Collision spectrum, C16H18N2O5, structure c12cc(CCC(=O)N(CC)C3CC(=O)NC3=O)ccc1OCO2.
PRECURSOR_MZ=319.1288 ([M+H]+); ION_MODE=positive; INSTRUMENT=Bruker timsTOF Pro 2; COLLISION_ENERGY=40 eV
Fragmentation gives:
Peak m/z	relative abundance	Annotation
98.0607	3	C5H8NO+
101.0712	4	C4H9N2O+
115.0870	2	C5H11N2O+
135.0445	100	C8H7O2+
143.0820	9	C6H11N2O2+
177.0554	5	C10H9O3+
Collision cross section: 171.7
